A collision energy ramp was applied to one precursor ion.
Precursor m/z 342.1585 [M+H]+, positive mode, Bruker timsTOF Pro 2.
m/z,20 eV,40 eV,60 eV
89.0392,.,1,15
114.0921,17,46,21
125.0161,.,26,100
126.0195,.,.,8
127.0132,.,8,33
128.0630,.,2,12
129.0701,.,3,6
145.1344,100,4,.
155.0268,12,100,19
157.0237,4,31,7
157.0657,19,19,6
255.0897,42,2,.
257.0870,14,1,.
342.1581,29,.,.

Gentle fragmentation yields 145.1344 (C7H17N2O+) as the main ion, while stronger fragmentation makes 125.0161 (C7H6Cl+) the main ion.
{"fragments": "255.0897 C12H16ClN2O2+; 155.0268 C8H8ClO+; 145.1344 C7H17N2O+; 125.0161 C7H6Cl+; 114.0921 C6H12NO+; 89.0392 C7H5+", "formula": "C16H24ClN3O3", "smiles": "N1(CCN(C)C(=O)NCc2ccc(Cl)cc2OC)CCOCC1"}
